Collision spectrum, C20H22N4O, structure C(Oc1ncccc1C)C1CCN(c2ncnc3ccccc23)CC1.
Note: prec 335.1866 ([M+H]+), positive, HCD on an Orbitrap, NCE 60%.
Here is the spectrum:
HIGH, over 30%: 226.1340 158.0712
MID, 5 to 30%: 198.1025 184.0870 172.0869 146.0712 129.0447 110.0600 81.0697 79.0541 69.0698
LOW, up to 5%: 209.1074 197.1076 181.0759 170.0713 131.0602 98.0963 70.0650 41.0386
